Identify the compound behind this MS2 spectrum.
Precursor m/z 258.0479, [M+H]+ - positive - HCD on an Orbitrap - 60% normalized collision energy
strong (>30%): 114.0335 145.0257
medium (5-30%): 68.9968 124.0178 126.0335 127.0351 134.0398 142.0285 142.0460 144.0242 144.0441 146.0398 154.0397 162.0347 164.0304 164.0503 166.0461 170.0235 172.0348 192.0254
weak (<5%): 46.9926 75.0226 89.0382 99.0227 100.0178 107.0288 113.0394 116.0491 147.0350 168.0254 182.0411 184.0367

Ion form [M+H]+; neutral M computed as 258.0479 - 1.0073 = 257.0406.
Candidates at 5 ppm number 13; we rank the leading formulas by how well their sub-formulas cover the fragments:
C10H6F3N3O2 -2.3 ppm, 84%
C13H5F2N3O +2.2 ppm, 72%
C11H10F2NO2P -4.3 ppm, 70%
Evidence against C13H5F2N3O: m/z 145.0257 is matched only by C7H4F3+ from C10H6F3N3O2.
Consensus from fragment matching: C10H6F3N3O2 (-2.3 ppm error, RDBE 8).
Top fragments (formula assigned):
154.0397 C9H4N3+, loss of CH3F3O2
145.0257 C7H4F3+, loss of C3H3N3O2
127.0351 C7H5F2+, loss of C3H2FN3O2
107.0288 C7H4F+, loss of C3H3F2N3O2
75.0226 C6H3+, loss of C4H4F3N3O2
Compound: O=C(O)c1cn(-c2ccccc2C(F)(F)F)nn1; Formula: C10H6F3N3O2
